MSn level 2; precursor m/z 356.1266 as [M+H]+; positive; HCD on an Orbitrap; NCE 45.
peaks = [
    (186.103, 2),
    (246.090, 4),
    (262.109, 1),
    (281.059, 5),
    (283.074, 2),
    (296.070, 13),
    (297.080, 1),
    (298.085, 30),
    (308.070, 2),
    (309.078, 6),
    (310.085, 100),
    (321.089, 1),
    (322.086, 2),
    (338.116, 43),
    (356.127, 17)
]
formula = C18H18ClN5O
smiles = OCCCNc1cc(-c2ccnc(Nc3cccc(Cl)c3)n2)ccn1
